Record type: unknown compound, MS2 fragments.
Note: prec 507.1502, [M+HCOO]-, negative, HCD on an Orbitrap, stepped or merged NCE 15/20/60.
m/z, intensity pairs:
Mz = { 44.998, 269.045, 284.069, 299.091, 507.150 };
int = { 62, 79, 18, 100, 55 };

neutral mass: 462.1526
fragments: 299.091 C17H15O5-, 284.069 C16H12O5-, 44.998 CHO2-
formula: C23H26O10
groups: alcohol, methoxy, glycoside, benzene ring
name: Methylnissolin-3-O-glucoside
smiles: COc1ccc2c(c1OC)OC1c3ccc(OC4OC(CO)C(O)C(O)C4O)cc3OCC21
reported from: Astragalus mongholicus
